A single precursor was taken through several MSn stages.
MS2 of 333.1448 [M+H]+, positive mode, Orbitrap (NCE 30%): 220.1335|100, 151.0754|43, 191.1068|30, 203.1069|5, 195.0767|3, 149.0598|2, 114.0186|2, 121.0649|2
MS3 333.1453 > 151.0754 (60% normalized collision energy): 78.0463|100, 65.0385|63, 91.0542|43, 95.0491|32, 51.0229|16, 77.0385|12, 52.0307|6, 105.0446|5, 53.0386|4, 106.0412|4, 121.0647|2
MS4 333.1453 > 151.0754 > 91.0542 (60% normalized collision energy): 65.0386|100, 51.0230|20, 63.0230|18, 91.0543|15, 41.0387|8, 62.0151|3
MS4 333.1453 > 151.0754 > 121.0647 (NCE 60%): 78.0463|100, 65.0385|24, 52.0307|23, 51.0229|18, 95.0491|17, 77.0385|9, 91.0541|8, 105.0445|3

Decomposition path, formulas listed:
C17H21N2O5+ -(C8H10N2O3)-> C9H11O2+ -(C2H4O2)-> C7H7+
C17H21N2O5+ -(C8H10N2O3)-> C9H11O2+ -(CH2O)-> C8H9O+
Anyone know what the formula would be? C17H20N2O5. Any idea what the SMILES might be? COc1ccc(OC)c(C2CCCN2Cc2nc(C(=O)O)co2)c1.
